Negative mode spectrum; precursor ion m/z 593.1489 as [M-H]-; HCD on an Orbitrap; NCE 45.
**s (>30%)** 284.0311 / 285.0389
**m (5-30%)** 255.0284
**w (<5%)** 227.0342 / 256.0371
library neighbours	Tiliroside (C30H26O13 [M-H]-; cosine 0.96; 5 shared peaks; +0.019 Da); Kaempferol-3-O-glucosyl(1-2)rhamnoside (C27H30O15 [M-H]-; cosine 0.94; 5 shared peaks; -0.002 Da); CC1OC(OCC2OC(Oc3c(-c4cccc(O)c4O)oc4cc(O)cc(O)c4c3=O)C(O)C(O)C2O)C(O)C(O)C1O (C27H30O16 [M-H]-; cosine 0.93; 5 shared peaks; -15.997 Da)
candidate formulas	C17H32Cl2N8O11 (-1.0 ppm), C20H37ClF5N2O4PS2 (+3.5 ppm), C27H30O15 (-3.9 ppm), C23H28ClF4N6O4P (+4.6 ppm); 447 CHNOPSFCl formulas within 5 ppm
formula	C27H30O15
